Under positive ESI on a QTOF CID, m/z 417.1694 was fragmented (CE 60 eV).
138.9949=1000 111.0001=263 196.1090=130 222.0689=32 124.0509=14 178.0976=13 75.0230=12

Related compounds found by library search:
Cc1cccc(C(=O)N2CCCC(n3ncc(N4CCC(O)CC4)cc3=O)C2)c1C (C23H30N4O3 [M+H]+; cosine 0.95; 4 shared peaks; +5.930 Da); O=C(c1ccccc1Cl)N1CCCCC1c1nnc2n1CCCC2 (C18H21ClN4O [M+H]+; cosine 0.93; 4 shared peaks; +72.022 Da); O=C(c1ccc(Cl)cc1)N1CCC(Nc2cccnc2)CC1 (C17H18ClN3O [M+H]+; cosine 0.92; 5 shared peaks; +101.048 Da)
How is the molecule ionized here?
[M+H]+
Assigned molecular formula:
C21H25ClN4O3
What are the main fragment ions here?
222.0689 C12H13ClNO+; 138.9949 C7H4ClO+; 111.0001 C6H4Cl+
Which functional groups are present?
amide, alcohol, benzene ring, piperidine, aryl chloride
Identify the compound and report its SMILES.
C1CCC(n2ncc(N3CCC(O)CC3)cc2=O)CN1C(=O)c1ccc(Cl)cc1
